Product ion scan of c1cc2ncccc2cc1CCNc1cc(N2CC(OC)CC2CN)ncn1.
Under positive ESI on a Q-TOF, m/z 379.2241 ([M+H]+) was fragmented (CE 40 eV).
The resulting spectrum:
short, 0-5%: 175.099 [C9H11N4+]; 189.112 [C10H13N4+]; 191.105; 207.127; 219.124 [C11H15N4O+]; 278.145; 290.128; 306.136 [C17H16N5O+]; 321.156 [C18H19N5O+]; 330.169 [C20H20N5+]; 330.180; 331.178 [C20H21N5+]. medium, 5-30%: 220.133 [C11H16N4O+]; 290.141 [C17H16N5+]. tall, 30-100%: 156.081 [C11H10N+]; 362.198 [C21H24N5O+].
